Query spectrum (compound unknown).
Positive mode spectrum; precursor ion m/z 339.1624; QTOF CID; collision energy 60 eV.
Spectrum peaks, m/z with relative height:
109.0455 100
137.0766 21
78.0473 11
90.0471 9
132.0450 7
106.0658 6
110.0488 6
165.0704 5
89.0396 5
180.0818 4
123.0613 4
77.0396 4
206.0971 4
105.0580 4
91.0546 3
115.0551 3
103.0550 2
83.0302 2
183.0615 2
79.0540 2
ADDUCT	[M+H]+
PRECURSOR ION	C19H20FN4O+
FORMULA	C19H19FN4O
RDBE	12
GROUPS	amide; benzene ring; aryl fluoride
SMILES	CC(C)(C(=O)Nc1cccc(Cn2cncn2)c1)c1ccccc1F
